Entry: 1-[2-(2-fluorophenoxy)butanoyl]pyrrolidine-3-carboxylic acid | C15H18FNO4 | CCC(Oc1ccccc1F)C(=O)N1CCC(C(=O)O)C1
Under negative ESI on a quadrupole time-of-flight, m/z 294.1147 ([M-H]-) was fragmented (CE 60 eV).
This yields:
[91.0195, 15.9]  [92.0510, 3.2] [C6H6N-]  [107.0382, 6.6] [C6H5NO-]  [108.0454, 9.2] [C6H6NO-]  [110.0408, 3.4]  [111.0255, 100.0] [C6H4FO-]  [118.0295, 4.3]
Ion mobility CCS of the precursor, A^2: 169.6
